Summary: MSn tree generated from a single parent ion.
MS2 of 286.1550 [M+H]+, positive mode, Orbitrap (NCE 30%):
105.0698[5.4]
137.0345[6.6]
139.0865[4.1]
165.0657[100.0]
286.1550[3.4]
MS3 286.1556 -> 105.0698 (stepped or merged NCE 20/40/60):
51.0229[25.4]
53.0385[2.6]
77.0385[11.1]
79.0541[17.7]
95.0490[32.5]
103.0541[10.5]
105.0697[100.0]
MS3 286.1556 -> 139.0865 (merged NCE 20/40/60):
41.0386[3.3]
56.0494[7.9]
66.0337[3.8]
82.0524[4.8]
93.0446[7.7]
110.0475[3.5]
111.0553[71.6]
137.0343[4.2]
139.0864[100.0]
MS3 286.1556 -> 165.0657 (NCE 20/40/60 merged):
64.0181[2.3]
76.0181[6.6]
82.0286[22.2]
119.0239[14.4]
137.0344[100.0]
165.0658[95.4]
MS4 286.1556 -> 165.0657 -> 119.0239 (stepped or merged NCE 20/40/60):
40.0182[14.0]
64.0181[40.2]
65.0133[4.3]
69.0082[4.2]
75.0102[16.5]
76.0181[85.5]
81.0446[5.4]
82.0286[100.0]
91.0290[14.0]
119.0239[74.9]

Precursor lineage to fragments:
C16H20N3O2+ -(C8H11N3O2)-> C8H9+
C16H20N3O2+ -(C9H9NO)-> C7H11N2O+
C16H20N3O2+ -(C8H11N)-> C8H9N2O2+ -(C2H6O)-> C6H3N2O+
{"formula": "C16H19N3O2", "smiles": "CCn1cc(NC(=O)NC(C)c2ccccc2)ccc1=O"}
